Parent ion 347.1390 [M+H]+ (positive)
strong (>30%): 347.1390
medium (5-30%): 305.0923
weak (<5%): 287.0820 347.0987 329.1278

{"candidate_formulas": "C14H28Cl2O5 (+1.0 ppm), C16H19ClN6O (+2.4 ppm), C16H27ClN2S2 (+3.8 ppm); 39 CHNOPSFCl formulas within 5 ppm", "formula": "C16H19ClN6O", "smiles": "CC(C)n1cnc2c(Nc3cccc(Cl)c3)nc(NCCO)nc21", "instrument": "Orbitrap ID-X", "collision_energy": "NCE 20%"}
